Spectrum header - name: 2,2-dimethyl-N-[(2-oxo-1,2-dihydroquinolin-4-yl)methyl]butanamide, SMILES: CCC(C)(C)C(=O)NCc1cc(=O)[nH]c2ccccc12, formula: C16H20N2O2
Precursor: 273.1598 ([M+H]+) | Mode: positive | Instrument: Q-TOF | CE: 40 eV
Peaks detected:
**big peaks (30-100%)** 130.0660 [C9H8N+]
**mid-size peaks (5-30%)** 146.0607 [C9H8NO+] / 158.0611 [C10H8NO+] / 174.0795 [C10H10N2O+]
**small peaks (0-5%)** 128.0501 [C9H6N+] / 173.0723 [C10H9N2O+] / 175.0875 [C10H11N2O+] / 185.0728 [C11H9N2O+]
